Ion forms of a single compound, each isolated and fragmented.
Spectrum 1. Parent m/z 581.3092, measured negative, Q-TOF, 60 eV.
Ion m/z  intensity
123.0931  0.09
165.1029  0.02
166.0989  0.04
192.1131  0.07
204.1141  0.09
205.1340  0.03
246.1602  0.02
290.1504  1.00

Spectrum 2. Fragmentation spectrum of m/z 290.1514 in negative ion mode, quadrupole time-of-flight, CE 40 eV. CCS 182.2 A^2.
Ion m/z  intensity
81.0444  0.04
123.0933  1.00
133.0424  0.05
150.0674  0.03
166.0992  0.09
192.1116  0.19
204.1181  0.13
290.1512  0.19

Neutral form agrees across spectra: 291.1582 from 581.3092 as [2M-H]-; 291.1587 from 290.1514 as [M-H]-.
Provide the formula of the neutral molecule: C15H21N3O3
Product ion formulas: from the [M-H]- precursor, 166.0992 C8H12N3O-; 150.0674 C7H8N3O-; 133.0424 C7H5N2O-; 123.0933 C7H11N2-; 81.0444 C4H5N2-
Connectivity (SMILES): n1c(C)c(C(=O)N2C3CCC2C(C(=O)O)C3)cn1C(C)C
